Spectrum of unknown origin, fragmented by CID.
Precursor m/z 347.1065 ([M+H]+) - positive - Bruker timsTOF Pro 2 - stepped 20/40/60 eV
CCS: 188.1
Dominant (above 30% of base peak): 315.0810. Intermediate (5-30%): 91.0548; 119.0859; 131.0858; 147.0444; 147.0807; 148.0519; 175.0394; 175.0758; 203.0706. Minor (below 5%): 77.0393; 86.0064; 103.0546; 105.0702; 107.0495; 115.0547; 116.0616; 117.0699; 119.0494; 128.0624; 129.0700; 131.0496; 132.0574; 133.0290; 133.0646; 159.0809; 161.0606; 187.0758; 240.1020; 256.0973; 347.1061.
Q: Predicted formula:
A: C17H18N2O4S
Q: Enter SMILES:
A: CCCc1cc(=O)oc2cc(Oc3nc(C(C)OC)ns3)ccc12
